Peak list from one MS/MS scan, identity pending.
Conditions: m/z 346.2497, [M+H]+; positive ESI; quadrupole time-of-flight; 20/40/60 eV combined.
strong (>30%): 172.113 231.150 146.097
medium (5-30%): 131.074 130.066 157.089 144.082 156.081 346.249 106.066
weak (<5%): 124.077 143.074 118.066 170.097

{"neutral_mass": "345.2416", "precursor_ion": "C20H32N3O2+", "fragments": "231.150 C14H19N2O+; 172.113 C12H14N+; 157.089 C11H11N+; 156.081 C11H10N+; 146.097 C10H12N+; 144.082 C10H10N+; 131.074 C9H9N+; 130.066 C9H8N+", "formula": "C20H31N3O2", "rdbe": "7", "groups": "amide, tertiary amine, aniline nitrogen, benzene ring, piperidine, morpholine", "smiles": "CC(=O)N1CCC(Nc2ccccc2CN2CC(C)OC(C)C2)CC1"}
